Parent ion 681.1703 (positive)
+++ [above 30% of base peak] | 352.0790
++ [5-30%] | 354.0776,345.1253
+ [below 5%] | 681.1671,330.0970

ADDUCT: [2M+Na]+
FORMULA: C15H17F2NO3S
INSTRUMENT: Bruker timsTOF Pro 2
COLLISION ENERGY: 20 eV
CCS: 250.0
